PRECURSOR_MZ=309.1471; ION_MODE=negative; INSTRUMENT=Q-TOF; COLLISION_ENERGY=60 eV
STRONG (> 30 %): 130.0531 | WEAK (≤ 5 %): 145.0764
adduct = [M-H]-
neutral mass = 310.1542
precursor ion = C16H17N6O-
fragments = 145.0764 C9H9N2-; 130.0531 C8H6N2-
formula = C16H18N6O
rdbe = 11
groups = urea; benzene ring; indole
smiles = Cn1ccc2ccc(NC(=O)NC3CCc4ncnn4C3)cc21
name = 3-(1-methyl-1H-indol-6-yl)-1-{5H,6H,7H,8H-[1,2,4]triazolo[1,5-a]pyridin-6-yl}urea
